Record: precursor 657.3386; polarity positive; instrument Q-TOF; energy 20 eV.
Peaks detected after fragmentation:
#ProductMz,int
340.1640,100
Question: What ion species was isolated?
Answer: [2M+Na]+
Question: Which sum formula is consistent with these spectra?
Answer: C17H23N3O3
Question: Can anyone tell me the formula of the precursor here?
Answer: C34H46N6NaO6+
Question: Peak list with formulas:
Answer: 340.1640 C17H23N3NaO3+
